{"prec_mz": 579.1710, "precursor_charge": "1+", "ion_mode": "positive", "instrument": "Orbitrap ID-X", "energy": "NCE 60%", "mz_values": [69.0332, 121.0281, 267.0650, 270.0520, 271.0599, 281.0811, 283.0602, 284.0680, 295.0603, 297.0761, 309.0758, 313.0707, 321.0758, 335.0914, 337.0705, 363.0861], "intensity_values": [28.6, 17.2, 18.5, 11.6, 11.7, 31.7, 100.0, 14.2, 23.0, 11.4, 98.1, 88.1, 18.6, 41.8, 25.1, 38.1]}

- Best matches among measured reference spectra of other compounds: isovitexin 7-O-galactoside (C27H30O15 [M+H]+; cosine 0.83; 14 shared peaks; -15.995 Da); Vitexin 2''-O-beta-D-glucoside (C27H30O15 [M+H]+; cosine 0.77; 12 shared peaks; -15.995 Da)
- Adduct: [M+H]+
- Assigned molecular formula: C27H30O14
- Determine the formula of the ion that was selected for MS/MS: C27H31O14+
- Assigned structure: CC1OC(Oc2cc(O)c3c(=O)cc(-c4ccc(O)cc4)oc3c2C2OC(CO)C(O)C(O)C2O)C(O)C(O)C1O
